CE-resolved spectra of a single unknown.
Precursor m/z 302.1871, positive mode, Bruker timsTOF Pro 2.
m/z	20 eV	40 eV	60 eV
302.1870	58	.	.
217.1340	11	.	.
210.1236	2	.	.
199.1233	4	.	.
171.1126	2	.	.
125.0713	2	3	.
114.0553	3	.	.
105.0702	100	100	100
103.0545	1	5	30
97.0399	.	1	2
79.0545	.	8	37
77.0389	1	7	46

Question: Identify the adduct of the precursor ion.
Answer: [M+H]+
Question: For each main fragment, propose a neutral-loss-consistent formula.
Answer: 105.0702 C8H9+, 103.0545 C8H7+, 79.0545 C6H7+, 77.0389 C6H5+
Question: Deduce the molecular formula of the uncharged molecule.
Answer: C17H23N3O2
Question: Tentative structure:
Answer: CCn1cc(OC2COCC2NCc2cccc(C)c2)cn1
